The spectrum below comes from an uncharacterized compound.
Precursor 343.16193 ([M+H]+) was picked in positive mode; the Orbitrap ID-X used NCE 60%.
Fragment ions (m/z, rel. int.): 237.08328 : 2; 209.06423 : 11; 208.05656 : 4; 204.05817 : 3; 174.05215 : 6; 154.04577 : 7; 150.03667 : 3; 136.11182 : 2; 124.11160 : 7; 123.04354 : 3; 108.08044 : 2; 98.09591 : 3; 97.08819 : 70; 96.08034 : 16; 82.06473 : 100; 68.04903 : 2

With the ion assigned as [M+H]+, the free molecule has mass 343.16193 - 1.0073 = 342.1547.
Elemental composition C17H21F3N2O2 (-2.5 ppm, RDBE 7), picked from 28 formulas within 5 ppm.
Fragment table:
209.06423 C11H9F2NO+, loss of C6H13FNO
208.05656 C11H8F2NO+, loss of C6H14FNO
174.05215 C8H7F3N+, loss of C9H15NO2
154.04577 C8H6F2N+, loss of C9H16FNO2
124.11160 C8H14N+, loss of C9H8F3NO2
98.09591 C6H12N+, loss of C11H10F3NO2
97.08819 C6H11N+, loss of C11H11F3NO2
96.08034 C6H10N+, loss of C11H12F3NO2
82.06473 C5H8N+, loss of C12H14F3NO2
Proposed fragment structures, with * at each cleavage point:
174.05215 *CN(*)c1ccccc1C(F)(F)F
98.09591 *N1CCCC(*)(C)C1
97.08819 *N1CCCC(*)(C)C1
96.08034 *N1CCCC(*)(C)C1
The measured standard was 3-(3-hydroxy-3-methylpiperidin-1-yl)-1-[2-(trifluoromethyl)phenyl]pyrrolidin-2-one (C17H21F3N2O2), SMILES CC1(O)CCCN(C2CCN(c3ccccc3C(F)(F)F)C2=O)C1.
